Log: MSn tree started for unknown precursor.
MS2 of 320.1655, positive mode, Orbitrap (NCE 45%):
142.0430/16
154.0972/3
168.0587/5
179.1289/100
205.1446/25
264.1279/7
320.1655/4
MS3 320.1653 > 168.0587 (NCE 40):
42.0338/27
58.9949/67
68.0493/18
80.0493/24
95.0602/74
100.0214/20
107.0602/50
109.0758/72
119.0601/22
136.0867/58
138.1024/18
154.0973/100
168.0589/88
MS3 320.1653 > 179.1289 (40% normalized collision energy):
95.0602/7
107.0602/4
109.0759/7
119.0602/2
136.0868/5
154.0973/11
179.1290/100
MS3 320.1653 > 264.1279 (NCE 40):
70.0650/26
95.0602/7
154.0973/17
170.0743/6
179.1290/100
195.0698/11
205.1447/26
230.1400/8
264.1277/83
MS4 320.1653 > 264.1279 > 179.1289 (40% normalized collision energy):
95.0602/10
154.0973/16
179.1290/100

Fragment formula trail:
C14H22N7S+ -(C7H12N4)-> C7H10N3S+
C14H22N7S+ -(C5H7N3S)-> C9H15N4+
C14H22N7S+ -(C2H4N2)-> C12H18N5S+ -(C3H3NS)-> C9H15N4+
1. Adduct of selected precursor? [M+H]+
2. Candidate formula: C14H21N7S
3. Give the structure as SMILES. Cc1cc(N(C)C)nc(N2CCN(c3nnc(C)s3)CC2)n1
